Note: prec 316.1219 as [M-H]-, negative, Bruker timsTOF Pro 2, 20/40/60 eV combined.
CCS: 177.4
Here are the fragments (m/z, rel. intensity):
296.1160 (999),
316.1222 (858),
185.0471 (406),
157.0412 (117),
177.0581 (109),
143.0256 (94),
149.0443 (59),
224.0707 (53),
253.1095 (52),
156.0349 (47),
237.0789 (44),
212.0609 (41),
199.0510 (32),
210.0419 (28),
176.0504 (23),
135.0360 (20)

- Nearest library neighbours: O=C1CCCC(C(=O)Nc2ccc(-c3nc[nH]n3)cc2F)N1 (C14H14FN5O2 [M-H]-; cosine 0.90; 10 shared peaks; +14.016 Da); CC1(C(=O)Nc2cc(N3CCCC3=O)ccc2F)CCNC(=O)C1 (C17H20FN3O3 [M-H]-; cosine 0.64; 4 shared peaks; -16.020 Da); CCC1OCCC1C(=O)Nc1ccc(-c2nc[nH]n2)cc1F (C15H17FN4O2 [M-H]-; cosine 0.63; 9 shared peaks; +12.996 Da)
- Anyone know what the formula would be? C15H16FN5O2
- Propose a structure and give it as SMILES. O=C1CCCCC(C(=O)Nc2ccc(-c3nc[nH]n3)cc2F)N1
